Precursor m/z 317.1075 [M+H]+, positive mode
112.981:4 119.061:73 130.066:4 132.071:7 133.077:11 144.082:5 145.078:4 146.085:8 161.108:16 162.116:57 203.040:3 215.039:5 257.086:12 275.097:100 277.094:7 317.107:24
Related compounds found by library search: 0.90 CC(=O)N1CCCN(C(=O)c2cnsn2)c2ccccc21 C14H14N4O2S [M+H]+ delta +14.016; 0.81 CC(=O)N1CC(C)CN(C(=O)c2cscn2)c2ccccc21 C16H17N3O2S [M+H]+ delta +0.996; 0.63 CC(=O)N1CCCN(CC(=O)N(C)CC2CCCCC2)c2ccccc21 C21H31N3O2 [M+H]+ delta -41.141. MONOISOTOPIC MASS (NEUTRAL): 316.0994. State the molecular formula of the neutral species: C15H16N4O2S. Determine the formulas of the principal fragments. 275.097 C13H15N4OS+; 162.116 C10H14N2+; 119.061 C7H7N2+. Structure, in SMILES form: CC(=O)N1CC(C)CN(C(=O)c2cnsn2)c2ccccc21. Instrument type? Bruker timsTOF Pro 2. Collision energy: stepped 20/40/60 eV. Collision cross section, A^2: 163.6.
